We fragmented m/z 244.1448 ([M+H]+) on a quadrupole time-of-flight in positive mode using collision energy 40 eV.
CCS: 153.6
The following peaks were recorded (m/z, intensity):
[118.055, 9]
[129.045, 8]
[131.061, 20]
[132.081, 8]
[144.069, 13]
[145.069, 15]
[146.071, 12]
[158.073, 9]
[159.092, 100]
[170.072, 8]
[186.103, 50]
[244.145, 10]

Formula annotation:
C14H17N3O
Give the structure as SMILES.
CC1CN(c2ncnc3ccccc23)C(C)CO1
